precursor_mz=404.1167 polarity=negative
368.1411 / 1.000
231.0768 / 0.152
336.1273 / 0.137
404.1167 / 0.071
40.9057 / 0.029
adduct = [M+Cl]-
candidate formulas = C8H20F5N9S (-2.6 ppm), C20H20FN3O3 (-4.3 ppm), C16H24FN5S2 (+4.3 ppm), C11H22F2N7O3P (-4.6 ppm); 38 CHNOPSFCl formulas within 5 ppm
formula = C20H20FN3O3
neutral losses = ClH (hydrogen chloride) to 368.1411
smiles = CNC(=O)c1cccc(NC(=O)C2CC(=O)N(c3ccc(F)c(C)c3)C2)c1
instrument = Orbitrap ID-X
collision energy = NCE 15
